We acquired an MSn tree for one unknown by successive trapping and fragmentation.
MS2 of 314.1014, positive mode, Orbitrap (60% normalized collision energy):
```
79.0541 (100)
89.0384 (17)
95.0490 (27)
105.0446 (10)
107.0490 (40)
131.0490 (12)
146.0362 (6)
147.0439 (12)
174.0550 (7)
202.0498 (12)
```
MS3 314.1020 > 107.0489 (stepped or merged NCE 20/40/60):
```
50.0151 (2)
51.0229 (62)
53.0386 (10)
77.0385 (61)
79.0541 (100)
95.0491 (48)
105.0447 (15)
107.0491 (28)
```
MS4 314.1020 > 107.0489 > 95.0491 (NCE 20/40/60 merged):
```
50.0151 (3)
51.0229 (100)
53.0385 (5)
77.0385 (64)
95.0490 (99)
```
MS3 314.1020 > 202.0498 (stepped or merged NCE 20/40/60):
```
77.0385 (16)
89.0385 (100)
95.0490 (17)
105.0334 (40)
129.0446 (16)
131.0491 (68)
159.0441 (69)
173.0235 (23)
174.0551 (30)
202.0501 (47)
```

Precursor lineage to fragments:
C17H16NO5+ -(C10H9NO4)-> C7H7O+ -(C)-> C6H7O+
C17H16NO5+ -(C6H8O2)-> C11H8NO3+
The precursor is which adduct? [M+H]+. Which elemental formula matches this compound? C17H15NO5. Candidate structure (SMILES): O=C(NCCC(O)c1ccco1)c1cc(=O)c2ccccc2o1.
